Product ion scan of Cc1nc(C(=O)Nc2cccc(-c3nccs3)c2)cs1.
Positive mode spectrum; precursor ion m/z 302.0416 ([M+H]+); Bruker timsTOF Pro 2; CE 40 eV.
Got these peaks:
large: 126.0013 [C5H4NOS+] | medium: 98.0061 [C4H4NS+]; 127.9969 | small: 84.9744; 160.0223 [C9H6NS+]; 284.0301 [C14H10N3S2+]
CCS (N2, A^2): 171.7
